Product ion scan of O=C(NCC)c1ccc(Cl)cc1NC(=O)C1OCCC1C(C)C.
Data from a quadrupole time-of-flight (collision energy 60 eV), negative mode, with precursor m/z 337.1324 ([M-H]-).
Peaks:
90.035[9] C6H4N-;100.039[3] C4H6NO2-;118.031[2] C7H4NO-;126.012[100] C6H5ClN-;143.025[7] C8H3N2O-;145.017[3];147.033[17];151.990[2] C7H3ClNO-;154.007[6] C7H5ClNO-;157.087[3];179.001[62] C8H4ClN2O-;182.002[5] C8H5ClNO2-;188.057[4] C10H8N2O2-;197.050[10] C9H10ClN2O-
